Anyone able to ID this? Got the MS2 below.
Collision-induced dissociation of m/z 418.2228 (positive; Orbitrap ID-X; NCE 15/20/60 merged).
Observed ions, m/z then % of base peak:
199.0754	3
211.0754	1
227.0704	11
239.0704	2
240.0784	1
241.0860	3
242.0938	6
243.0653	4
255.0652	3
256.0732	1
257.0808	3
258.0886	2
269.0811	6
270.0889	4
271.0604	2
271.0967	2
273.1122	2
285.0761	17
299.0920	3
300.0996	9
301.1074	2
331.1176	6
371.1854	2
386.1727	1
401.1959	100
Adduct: [M+NH4]+
Formula: C23H28O6
Smiles: COc1cc2c(c(OC)c1OC)-c1c(cc3c(c1OC)OCO3)CC(C)C(C)C2
Name: Schisandrin B
